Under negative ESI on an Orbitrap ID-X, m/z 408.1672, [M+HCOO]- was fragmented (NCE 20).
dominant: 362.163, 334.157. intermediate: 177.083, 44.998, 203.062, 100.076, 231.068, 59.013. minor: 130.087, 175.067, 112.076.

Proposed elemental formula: C17H22FN5O3
Give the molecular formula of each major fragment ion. 362.163 C17H21FN5O3-; 100.076 C5H10NO-; 59.013 C2H3O2-
Functional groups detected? alcohol; urea; benzene ring; morpholine; aryl fluoride
What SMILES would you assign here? Cc1c(NC(=O)N2CC(C)OC(CO)C2)nnn1Cc1cccc(F)c1
